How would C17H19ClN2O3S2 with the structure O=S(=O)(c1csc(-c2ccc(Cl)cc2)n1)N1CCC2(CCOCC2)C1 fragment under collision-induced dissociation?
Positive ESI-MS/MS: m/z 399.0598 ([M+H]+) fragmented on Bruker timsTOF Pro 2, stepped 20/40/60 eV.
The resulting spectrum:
picco 94.0655: 3 C6H8N+
picco 96.0811: 2 C6H10N+
picco 138.0113: 18
picco 140.1079: 15 C8H14NO+
picco 154.9720: 3
picco 167.9804: 11
picco 193.9828: 8 C9H5ClNS+
picco 194.9908: 16
picco 195.9986: 47 C9H7ClNS+
picco 196.9939: 11
picco 257.9449: 3 C9H5ClNO2S2+
picco 259.9511: 3
picco 399.0600: 100 C17H20ClN2O3S2+
CCS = 196.0
